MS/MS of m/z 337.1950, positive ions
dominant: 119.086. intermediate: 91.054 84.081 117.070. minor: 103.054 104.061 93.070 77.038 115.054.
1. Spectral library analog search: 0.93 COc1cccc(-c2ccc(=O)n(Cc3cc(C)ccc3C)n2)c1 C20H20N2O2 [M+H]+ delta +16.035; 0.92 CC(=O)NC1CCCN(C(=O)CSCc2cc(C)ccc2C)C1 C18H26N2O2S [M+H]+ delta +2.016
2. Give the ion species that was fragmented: [M+H]+
3. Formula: C18H28N2O2S
4. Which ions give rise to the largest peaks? 119.086 C9H11+, 117.070 C9H9+, 91.054 C7H7+, 84.081 C5H10N+
5. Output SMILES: Cc1ccccc1C(C)N1CCC(N2CCS(=O)(=O)CC2)CC1
6. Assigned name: 4-{1-[1-(2-methylphenyl)ethyl]piperidin-4-yl}-1lambda6-thiomorpholine-1,1-dione
7. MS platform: Bruker timsTOF Pro 2
8. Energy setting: 40 eV
9. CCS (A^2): 176.5
